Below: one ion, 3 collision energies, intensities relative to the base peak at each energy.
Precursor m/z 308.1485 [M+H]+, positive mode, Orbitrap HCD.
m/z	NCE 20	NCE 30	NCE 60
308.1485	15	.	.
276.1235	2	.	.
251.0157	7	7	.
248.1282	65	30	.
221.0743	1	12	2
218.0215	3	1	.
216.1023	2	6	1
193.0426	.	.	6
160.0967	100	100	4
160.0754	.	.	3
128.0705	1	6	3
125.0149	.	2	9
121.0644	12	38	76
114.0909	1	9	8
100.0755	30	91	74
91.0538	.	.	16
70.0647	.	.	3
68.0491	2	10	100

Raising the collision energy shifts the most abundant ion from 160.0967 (C7H14NO3+) to 68.0491 (C4H6N+).
- Fragment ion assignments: 248.1282 C14H18NO3+, 160.0967 C7H14NO3+, 121.0644 C8H9O+, 100.0755 C5H10NO+, 91.0538 C7H7+, 68.0491 C4H6N+
- From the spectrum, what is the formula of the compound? C16H21NO5
- Write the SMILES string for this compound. COC(=O)C1CC(OC)CN1C(=O)Cc1cccc(OC)c1
